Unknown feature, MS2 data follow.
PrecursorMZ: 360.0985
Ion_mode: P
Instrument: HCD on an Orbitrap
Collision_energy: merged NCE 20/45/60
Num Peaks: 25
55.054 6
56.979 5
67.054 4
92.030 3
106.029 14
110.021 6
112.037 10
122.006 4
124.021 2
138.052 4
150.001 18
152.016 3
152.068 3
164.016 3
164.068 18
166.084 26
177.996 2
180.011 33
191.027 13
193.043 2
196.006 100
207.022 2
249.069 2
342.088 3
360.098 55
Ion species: [M+H]+
Which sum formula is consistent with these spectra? C15H16F3N3O2S
Proposed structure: O=C(NCC1CCN(CC(F)(F)F)C1)c1csc(-c2ccoc2)n1
